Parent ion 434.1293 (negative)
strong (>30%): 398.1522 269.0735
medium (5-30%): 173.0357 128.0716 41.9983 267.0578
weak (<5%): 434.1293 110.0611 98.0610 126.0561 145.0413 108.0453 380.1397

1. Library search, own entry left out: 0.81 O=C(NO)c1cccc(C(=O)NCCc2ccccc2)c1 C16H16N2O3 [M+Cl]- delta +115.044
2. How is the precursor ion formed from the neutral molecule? [M+Cl]-
3. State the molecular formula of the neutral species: C21H22FN3O4
4. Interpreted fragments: 398.1522 C21H21FN3O4-, 269.0735 C15H10FN2O2-, 173.0357 C9H5N2O2-
5. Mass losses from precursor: ClH (hydrogen chloride) to 398.1522
6. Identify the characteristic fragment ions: 41.9983 = cyanate
7. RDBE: 12
8. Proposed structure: NC(=O)C1(CNC(=O)c2cccc(NC(=O)c3ccc(F)cc3)c2)CCOCC1
9. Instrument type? Orbitrap ID-X
10. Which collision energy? NCE 20/30/60 merged
